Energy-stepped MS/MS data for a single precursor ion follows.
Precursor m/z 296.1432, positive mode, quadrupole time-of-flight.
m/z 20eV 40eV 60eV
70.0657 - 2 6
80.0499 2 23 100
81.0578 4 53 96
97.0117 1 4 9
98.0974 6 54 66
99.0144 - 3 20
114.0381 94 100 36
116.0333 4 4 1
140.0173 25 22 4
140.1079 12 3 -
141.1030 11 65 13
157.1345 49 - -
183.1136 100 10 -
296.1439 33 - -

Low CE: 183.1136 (C9H15N2O2+) most intense. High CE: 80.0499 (C5H6N+) most intense.
Q: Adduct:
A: [M+H]+
Q: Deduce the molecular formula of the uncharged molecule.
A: C14H21N3O2S
Q: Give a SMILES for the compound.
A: CC(=O)N1CCC(CNC(=O)Nc2ccc(C)s2)CC1
